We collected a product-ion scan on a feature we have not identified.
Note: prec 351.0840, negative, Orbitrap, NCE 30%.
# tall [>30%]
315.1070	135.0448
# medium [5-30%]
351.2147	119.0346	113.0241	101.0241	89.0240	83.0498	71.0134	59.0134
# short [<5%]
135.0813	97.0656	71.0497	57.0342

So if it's [M+Cl]-, the molecule itself is 351.0840 - 34.9694 = 316.1146 Da.
For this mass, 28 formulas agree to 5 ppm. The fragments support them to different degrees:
C13H15F3N4O2 -0.4 ppm, 76%
C11H12N10O2 +0.4 ppm, 76%
C15H21FO4S +0.4 ppm, 100%
C12H22F2O5S -3.2 ppm, 76%
C14H20O8 -3.9 ppm, 100%
Tied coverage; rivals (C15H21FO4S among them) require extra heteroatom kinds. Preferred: C14H20O8, -3.9 ppm, RDBE 5.
Peak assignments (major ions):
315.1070 C14H19O8-, loss of hydrogen chloride (ClH)
135.0448 C8H7O2-, loss of C6H13ClO6
119.0346 C4H7O4-, loss of C10H13ClO4
101.0241 C4H5O3-, loss of C10H15ClO5
89.0240 C3H5O3-, loss of C11H15ClO5
71.0134 C3H3O2-, loss of C11H17ClO6
59.0134 C2H3O2-, loss of C12H17ClO6; acetate or sugar cross-ring ion
Hit: dopaol beta-D-glucoside, C14H20O8, OCC1OC(OCCc2ccc(O)c(O)c2)C(O)C(O)C1O
Assign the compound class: Carbohydrates and carbohydrate conjugates
Found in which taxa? Sargentodoxa cuneata, Marchantia polymorpha, among others
